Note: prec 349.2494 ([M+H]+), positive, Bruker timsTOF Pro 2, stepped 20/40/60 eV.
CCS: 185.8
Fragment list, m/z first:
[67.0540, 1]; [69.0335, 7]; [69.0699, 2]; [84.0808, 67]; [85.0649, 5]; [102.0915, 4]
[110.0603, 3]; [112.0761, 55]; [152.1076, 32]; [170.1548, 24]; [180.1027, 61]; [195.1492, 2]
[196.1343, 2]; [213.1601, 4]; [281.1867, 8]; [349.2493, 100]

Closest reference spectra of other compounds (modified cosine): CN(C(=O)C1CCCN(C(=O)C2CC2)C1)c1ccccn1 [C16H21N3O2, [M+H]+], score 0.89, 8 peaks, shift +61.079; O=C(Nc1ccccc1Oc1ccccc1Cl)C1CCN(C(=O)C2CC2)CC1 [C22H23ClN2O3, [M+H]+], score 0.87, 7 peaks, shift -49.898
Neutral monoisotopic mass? 348.2413
What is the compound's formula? C20H32N2O3
Ring/double-bond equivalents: 6
Inferred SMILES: C1CCCC1N(CC1CCCO1)C(=O)C1CCCN(C(=O)C2CC2)C1
Putative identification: N-cyclopentyl-1-cyclopropanecarbonyl-N-[(oxolan-2-yl)methyl]piperidine-3-carboxamide
